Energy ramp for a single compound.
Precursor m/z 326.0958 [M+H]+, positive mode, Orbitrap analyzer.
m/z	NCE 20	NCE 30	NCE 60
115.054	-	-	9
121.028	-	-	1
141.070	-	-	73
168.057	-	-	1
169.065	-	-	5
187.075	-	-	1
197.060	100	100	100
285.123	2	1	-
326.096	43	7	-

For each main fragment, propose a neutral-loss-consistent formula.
197.060 C13H9O2+, 141.070 C11H9+
Which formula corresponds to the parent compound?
C17H15N3O2S
Write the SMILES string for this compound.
CCc1nnc(NC(=O)c2ccc(Oc3ccccc3)cc2)s1
